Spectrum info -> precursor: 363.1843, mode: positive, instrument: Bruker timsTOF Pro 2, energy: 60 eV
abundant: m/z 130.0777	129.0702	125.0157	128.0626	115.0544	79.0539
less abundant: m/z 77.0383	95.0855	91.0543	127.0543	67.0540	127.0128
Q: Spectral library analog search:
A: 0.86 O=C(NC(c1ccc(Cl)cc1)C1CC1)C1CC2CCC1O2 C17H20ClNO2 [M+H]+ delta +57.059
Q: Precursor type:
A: [M+H]+
Q: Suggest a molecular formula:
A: C20H27ClN2O2
Q: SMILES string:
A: c1c(Cl)cccc1C1CC(NC(=O)N2CC(COC)(C3CCC3)C2)C1
